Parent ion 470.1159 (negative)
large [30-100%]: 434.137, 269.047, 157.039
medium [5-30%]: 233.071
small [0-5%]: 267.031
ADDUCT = [M+Cl]-
NEUTRAL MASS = 435.1462
CANDIDATE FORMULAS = C17H27Cl2F4N3O (-0.5 ppm), C23H22ClN5O2 (+0.7 ppm), C23H21F4NO3 (+1.7 ppm), C12H29N5O8S2 (+1.7 ppm), C16H32F2NO4PS2 (-3.1 ppm); 93 CHNOPSFCl formulas within 5 ppm
FORMULA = C23H22ClN5O2
GROUPS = amide; benzene ring; indole; pyrazole; aryl chloride
SMILES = Cc1nn(C)c(C)c1CNC(=O)c1[nH]c2ccccc2c1NC(=O)c1ccc(Cl)cc1
INSTRUMENT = Orbitrap ID-X
COLLISION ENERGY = stepped or merged NCE 15/20/60
